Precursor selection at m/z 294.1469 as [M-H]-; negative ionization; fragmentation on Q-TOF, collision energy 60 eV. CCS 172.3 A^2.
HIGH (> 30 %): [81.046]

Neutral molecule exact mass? 295.1532
Chemical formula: C14H21N3O4
Parent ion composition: C14H20N3O4-
Major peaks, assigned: 81.046 C4H5N2-
Degree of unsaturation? 6
Candidate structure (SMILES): C1CCC(COC)(C(=O)O)CN1C(=O)Cn1cc(C)cn1
